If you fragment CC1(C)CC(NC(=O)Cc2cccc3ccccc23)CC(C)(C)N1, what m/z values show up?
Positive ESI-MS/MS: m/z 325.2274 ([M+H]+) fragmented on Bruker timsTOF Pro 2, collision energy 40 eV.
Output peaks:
above 30% of base peak: 84.081 [C5H10N+],123.117 [C9H15+],141.070 [C11H9+]
5-30%: 81.070 [C6H9+],95.086 [C7H11+],186.092 [C12H12NO+],252.139 [C17H18NO+]
below 5%: 140.144 [C9H18N+]
